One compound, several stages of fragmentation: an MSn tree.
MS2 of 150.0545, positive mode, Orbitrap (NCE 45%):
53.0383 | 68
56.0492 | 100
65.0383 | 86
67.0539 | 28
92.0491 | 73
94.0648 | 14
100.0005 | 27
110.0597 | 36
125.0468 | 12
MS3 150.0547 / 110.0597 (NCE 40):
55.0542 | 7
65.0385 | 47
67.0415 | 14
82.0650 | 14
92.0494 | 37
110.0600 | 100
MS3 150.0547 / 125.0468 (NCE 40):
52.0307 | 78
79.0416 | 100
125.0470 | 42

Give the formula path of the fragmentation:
C8H8NO2+, minus C2O gives C6H8NO+
C8H8NO2+, minus C2H gives C6H7NO2+
Which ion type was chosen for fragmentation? [M+H-H2O]+
Write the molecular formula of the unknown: C8H9NO3
Deduced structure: Cc1ccc(C(=O)O)c(=O)n1C
